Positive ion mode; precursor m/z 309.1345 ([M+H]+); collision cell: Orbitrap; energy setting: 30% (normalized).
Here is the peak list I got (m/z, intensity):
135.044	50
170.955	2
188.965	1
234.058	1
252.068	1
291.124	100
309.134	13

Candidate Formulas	C17H16N4O2 (-0.3 ppm), C12H17ClN8 (+2.4 ppm), C10H13FN10O (+4.7 ppm); 20 CHNOPSFCl formulas within 5 ppm
Formula	C17H16N4O2
Fragments	291.124 C17H15N4O+; 135.044 C8H7O2+
Diagnostic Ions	135.044 = methylenedioxybenzyl or methoxybenzoyl
Groups	amide; methoxy; benzene ring; pyridine
Smiles	COc1ccc(C(=O)Nc2cccn3nc(C4CC4)nc23)cc1
Name	N-{2-CYCLOPROPYL-[1,2,4]TRIAZOLO[1,5-A]PYRIDIN-8-YL}-4-METHOXYBENZAMIDE
